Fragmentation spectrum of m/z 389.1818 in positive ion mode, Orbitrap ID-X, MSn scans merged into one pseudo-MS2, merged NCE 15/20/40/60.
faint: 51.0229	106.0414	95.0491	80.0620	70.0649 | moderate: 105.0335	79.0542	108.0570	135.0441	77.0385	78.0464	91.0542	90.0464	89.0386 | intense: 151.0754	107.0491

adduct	[M+H]+
neutral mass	388.1747
candidate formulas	C19H24N4O5 (-0.4 ppm), C13H30Cl2N6O3 (-2.9 ppm), C18H28O9 (+3.1 ppm), C12H21F5N8O (-3.4 ppm), C10H23F3N10OS (+4.2 ppm); 47 CHNOPSFCl formulas within 5 ppm
formula	C19H24N4O5
fragments	151.0754 C9H11O2+; 108.0570 C7H8O+; 107.0491 C7H7O+; 105.0335 C7H5O+; 79.0542 C6H7+
name	N-(3,4-dimethoxybenzyl)-3-((3-methoxypyrazin-2-yl)oxy)pyrrolidine-1-carboxamide
smiles	c1cc(CNC(=O)N2CCC(Oc3nccnc3OC)C2)cc(OC)c1OC
